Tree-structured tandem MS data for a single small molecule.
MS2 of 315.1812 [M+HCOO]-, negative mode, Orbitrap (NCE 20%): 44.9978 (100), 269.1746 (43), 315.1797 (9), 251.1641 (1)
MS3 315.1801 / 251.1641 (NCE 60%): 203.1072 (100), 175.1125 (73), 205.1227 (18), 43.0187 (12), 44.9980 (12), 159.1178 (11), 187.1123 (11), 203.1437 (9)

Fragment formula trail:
C16H27O6-, minus CH4O3 gives C15H23O3-
Question: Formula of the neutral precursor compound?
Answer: C15H26O4
Question: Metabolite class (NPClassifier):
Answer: Terpenoids / Sesquiterpenoids
Question: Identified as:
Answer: 12-Hydroxy-6-epi-albrassitriol
Question: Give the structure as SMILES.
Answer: CC1(C)CCCC2(C)C1C(O)C=C(CO)C2(O)CO
